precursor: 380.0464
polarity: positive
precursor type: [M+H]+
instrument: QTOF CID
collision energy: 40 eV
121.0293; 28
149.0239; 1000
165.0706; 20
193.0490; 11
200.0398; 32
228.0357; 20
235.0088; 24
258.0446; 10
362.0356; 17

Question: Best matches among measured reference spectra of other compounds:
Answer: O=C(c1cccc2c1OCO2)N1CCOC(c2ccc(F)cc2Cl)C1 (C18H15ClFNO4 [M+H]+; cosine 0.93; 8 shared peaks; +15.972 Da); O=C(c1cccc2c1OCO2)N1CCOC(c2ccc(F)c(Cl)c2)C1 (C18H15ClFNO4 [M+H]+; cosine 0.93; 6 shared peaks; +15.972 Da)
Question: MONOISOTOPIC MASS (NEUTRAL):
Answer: 379.0378
Question: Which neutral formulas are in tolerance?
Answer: C22H6FN3O3 (-0.5 ppm), C18H15Cl2NO4 (+3.5 ppm), C13H12ClF6NO3 (-4.9 ppm), C19H10ClN3O4 (+8.3 ppm), C10H12F2N7O3PS (-9.7 ppm); 164 CHNOPSFCl formulas within 10 ppm
Question: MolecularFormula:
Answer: C18H15Cl2NO4
Question: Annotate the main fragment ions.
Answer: 149.0239 C8H5O3+
Question: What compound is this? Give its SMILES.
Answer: O=C(c1cccc2c1OCO2)N1CCOC(c2ccc(Cl)c(Cl)c2)C1
